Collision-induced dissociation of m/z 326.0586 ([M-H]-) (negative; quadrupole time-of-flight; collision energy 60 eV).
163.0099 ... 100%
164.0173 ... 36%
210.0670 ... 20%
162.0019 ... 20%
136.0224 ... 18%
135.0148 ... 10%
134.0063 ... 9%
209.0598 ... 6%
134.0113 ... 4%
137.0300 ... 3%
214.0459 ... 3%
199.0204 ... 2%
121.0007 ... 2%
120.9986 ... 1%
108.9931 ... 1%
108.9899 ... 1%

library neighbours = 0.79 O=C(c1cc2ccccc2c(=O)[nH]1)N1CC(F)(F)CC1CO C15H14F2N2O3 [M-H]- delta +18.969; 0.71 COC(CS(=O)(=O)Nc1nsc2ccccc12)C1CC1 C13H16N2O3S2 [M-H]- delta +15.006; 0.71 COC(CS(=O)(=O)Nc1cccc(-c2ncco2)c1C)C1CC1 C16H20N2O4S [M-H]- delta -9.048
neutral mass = 327.0653
formula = C14H12F3N3OS
groups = amide, benzene ring, pyrimidine, trifluoromethyl
smiles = Cc1cc(Sc2ncccn2)ccc1NC(=O)CC(F)(F)F
name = 3,3,3-trifluoro-N-[2-methyl-4-(pyrimidin-2-ylsulfanyl)phenyl]propanamide
